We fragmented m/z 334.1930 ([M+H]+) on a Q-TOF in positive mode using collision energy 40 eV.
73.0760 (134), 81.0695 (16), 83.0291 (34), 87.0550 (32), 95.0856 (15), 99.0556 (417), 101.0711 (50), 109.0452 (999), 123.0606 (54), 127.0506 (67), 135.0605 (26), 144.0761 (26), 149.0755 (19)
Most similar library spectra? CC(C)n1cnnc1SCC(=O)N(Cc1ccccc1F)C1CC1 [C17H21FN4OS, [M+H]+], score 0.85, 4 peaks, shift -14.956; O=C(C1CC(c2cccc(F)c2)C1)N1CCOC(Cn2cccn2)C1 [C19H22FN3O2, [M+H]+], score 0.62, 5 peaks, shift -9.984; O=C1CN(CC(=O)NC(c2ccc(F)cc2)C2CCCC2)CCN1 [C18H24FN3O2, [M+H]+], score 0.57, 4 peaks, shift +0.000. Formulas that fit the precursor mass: C20H28ClNO (-0.7 ppm), C18H24FN3O2 (+1.4 ppm), C17H29ClFNO2 (-4.1 ppm), C11H21F2N9O (+6.0 ppm), C13H27N5O3S (+6.8 ppm); 25 CHNOPSFCl formulas within 10 ppm. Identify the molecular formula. C18H24FN3O2. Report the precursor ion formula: C18H25FN3O2+. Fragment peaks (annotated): 127.0506 C5H7N2O2+; 123.0606 C8H8F+; 109.0452 C7H6F+; 99.0556 C4H7N2O+; 73.0760 C3H9N2+. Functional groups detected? lactam; urea; benzene ring; piperazine; aryl fluoride. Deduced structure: O=C1CN(C(=O)NCC2(c3ccc(F)cc3)CCCCC2)CCN1.
